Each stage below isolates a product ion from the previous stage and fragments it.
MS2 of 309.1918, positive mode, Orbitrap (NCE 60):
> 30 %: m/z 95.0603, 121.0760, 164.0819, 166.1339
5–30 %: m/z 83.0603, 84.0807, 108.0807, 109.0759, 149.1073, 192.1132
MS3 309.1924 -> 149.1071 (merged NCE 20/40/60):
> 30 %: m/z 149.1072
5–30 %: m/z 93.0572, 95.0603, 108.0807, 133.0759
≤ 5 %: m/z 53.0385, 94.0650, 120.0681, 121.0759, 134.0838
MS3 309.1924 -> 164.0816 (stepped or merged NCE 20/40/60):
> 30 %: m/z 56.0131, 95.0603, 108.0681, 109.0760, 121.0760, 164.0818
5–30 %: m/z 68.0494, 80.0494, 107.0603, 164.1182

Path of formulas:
C15H25N4O3+ -(C6H12N2O3)-> C9H13N2+
C15H25N4O3+ -(C7H15NO2)-> C8H10N3O+
- Give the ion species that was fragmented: [M+H]+
- what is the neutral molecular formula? C15H24N4O3
- Tentative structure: N(CC1COCCO1)C(=O)N1CCC(c2cncn2C)CC1
